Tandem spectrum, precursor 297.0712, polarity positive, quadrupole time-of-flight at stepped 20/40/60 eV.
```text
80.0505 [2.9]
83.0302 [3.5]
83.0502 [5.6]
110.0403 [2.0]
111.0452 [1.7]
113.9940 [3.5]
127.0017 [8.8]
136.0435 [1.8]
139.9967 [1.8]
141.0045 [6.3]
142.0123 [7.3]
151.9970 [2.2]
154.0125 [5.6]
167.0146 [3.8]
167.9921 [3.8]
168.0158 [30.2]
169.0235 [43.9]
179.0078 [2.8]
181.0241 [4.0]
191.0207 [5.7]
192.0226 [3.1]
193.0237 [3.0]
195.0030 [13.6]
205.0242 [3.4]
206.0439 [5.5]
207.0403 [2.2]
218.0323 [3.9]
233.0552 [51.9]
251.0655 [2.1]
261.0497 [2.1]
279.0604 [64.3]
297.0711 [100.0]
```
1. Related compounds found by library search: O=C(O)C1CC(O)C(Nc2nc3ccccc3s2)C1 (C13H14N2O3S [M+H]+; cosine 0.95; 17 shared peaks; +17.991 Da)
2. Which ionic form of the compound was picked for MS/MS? [M+H]+
3. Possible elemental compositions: C13H13FN2O3S (+2.8 ppm), C12H18ClFO3S (-3.4 ppm), C16H9F5 (+5.0 ppm); 60 CHNOPSFCl formulas within 10 ppm
4. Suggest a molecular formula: C13H13FN2O3S
5. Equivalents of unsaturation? 8
6. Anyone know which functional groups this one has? carboxylic acid, alcohol, benzene ring, thiazole, aryl fluoride
7. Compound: 3-[(7-fluoro-1,3-benzothiazol-2-yl)amino]-4-hydroxycyclopentane-1-carboxylic acid
8. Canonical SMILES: O=C(O)C1CC(O)C(Nc2nc3cccc(F)c3s2)C1
